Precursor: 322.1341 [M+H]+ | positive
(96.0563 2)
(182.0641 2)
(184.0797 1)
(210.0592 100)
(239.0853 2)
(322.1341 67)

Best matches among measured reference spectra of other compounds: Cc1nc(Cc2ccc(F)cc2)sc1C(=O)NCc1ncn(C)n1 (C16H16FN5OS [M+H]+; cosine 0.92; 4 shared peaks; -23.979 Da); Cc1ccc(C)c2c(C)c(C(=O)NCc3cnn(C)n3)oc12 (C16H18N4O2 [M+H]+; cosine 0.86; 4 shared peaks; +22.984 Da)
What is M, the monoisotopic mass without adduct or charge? 321.1259
Suggest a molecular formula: C14H19N5O2S
Product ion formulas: 210.0592 C10H12NO2S+
Q: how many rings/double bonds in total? 8
Structure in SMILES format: Cc1nc(C2CCCOC2)sc1C(=O)NCc1nncn1C
Instrument: Bruker timsTOF Pro 2
Collision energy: 20 eV
Collision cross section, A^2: 184.2
